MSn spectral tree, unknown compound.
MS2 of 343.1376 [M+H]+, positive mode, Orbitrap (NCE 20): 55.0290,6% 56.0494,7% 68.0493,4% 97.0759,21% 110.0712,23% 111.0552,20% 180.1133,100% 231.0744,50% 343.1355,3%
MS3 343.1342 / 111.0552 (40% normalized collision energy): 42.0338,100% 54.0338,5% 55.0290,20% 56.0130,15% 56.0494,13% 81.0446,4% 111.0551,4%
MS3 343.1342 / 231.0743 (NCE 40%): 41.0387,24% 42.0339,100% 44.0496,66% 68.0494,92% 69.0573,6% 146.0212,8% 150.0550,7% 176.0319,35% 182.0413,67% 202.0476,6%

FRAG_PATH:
C15H18F3N4O2+, minus C10H11F3N2O gives C5H7N2O+
C15H18F3N4O2+, minus C5H8N2O gives C10H10F3N2O+
1. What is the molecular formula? C15H17F3N4O2
2. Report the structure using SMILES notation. CC(C)c1noc(CN2CC(Oc3ccnc(C(F)(F)F)c3)C2)n1
